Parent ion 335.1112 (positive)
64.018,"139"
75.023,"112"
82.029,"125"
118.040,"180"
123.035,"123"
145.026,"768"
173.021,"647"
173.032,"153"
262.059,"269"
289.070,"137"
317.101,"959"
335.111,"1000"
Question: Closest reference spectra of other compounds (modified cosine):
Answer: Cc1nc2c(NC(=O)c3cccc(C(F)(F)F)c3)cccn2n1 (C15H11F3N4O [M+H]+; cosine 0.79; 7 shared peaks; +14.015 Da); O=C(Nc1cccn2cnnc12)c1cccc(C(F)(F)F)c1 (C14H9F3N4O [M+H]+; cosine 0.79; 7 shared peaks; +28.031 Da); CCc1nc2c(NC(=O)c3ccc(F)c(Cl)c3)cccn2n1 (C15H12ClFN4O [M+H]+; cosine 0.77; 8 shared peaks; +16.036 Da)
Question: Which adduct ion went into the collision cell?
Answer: [M+H]+
Question: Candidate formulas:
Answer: C9H21F2N4O3PS (-0.2 ppm), C16H13F3N4O (-0.7 ppm), C12H25Cl2FN2OS (-2.8 ppm); 43 CHNOPSFCl formulas within 5 ppm
Question: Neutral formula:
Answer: C16H13F3N4O
Question: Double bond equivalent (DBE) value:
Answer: 11
Question: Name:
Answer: N-{2-ETHYL-[1,2,4]TRIAZOLO[1,5-A]PYRIDIN-8-YL}-4-(TRIFLUOROMETHYL)BENZAMIDE
Question: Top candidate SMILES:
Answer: CCc1nc2c(NC(=O)c3ccc(C(F)(F)F)cc3)cccn2n1
Question: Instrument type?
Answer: Orbitrap ID-X, MSn scans merged into one pseudo-MS2
Question: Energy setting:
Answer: NCE 20/30/40/60 merged
